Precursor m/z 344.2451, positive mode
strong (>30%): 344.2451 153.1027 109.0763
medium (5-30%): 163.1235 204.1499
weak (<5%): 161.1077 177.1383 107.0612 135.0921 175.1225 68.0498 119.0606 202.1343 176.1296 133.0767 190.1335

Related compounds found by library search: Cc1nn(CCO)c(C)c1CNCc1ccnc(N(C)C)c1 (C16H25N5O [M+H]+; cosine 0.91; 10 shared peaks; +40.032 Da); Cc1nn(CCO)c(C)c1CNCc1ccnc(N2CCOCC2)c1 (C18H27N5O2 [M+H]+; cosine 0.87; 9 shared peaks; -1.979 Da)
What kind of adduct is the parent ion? [M+H]+
Formula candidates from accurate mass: C19H29N5O (+1.8 ppm), C13H31F2N5O3 (-4.9 ppm), C19H34FNOS (+9.6 ppm); 11 CHNOPSFCl formulas within 10 ppm
Candidate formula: C19H29N5O
Identify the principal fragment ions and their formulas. 204.1499 C12H18N3+; 163.1235 C10H15N2+; 161.1077 C10H13N2+; 153.1027 C8H13N2O+; 109.0763 C6H9N2+
List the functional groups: alcohol, secondary amine, pyridine, piperidine, pyrazole
Annotation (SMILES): C1CCCCN1c1cc(CNCc2c(C)nn(CCO)c2C)ccn1
Which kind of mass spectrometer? Bruker timsTOF Pro 2
Energy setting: stepped 20/40/60 eV
CCS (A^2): 176.3
